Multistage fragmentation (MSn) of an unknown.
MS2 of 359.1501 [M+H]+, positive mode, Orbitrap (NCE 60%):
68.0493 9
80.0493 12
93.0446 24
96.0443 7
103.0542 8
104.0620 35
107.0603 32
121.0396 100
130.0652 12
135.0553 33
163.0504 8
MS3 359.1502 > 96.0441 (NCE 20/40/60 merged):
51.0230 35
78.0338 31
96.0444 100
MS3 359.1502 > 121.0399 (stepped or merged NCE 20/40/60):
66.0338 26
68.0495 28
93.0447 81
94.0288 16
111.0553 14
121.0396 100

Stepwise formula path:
C21H19N4O2+ -(C16H13N3O)-> C5H6NO+
FORMULA: C21H18N4O2
SMILES: c1cc(COc2ccccn2)ccc1Cc1cc(-c2cccnc2N)on1
